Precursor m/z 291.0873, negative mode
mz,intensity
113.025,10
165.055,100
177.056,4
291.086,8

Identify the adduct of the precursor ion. [M-H]-
Which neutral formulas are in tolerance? C15H16O6 (-0.4 ppm), C11H20F4S2 (+1.1 ppm), C8H19ClF2N4OS (+3.3 ppm); 25 CHNOPSFCl formulas within 5 ppm
Write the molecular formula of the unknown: C15H16O6
Note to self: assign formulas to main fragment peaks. 177.056 C10H9O3-, 165.055 C9H9O3-, 113.025 C5H5O3-
To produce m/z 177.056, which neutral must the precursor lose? C5H6O3
Class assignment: Carbonyl compounds
Natural-product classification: Polyketides > Phloroglucinols
Annotation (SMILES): CC(=O)c1cc(C)c(O)c(CC2=C(O)C(C)OC2=O)c1O
So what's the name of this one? Peniphenone D
Which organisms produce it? Penicillium dipodomyicola
Instrument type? Orbitrap ID-X
Energy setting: NCE 20
